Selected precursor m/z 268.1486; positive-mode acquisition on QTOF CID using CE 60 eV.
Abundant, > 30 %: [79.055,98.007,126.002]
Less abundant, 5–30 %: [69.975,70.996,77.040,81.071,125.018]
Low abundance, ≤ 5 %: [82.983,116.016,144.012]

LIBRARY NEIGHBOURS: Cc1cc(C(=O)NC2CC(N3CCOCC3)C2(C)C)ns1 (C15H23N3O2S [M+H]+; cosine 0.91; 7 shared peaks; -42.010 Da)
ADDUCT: [M+H]+
NEUTRAL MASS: 267.1405
FORMULA: C13H21N3OS
PRECURSOR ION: C13H22N3OS+
FRAGMENTS: 126.002 C5H4NOS+; 98.007 C4H4NS+; 81.071 C6H9+; 79.055 C6H7+; 77.040 C6H5+
SMILES: Cc1cc(C(=O)NC2CCC(N(C)C)CC2)ns1
